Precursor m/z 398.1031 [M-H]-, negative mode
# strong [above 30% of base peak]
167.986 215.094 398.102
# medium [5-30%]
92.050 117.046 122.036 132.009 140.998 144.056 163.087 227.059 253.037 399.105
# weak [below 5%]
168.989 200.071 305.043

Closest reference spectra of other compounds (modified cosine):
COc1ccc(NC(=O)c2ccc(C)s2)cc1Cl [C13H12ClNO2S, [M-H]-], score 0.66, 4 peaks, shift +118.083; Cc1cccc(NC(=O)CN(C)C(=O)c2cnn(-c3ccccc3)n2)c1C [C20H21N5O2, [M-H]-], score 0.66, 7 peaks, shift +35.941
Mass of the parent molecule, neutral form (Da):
399.1098
Elemental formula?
C19H18ClN5O3
Label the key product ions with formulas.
227.059 C10H12ClN2O2-; 215.094 C11H11N4O-; 167.986 C7H3ClNO2-; 163.087 C9H11N2O-; 144.056 C8H6N3-; 132.009 C7H2NO2-; 122.036 C5H4N3O-; 92.050 C6H6N-
The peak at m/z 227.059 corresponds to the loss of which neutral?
C9H5N3O
Functional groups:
amide, methoxy, benzene ring, aryl chloride
Q: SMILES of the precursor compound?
COc1ccc(Cl)cc1NC(=O)CN(C)C(=O)c1cnn(-c2ccccc2)n1
Which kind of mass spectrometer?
Bruker timsTOF Pro 2
CE:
stepped 20/40/60 eV
Collision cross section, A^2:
206.7
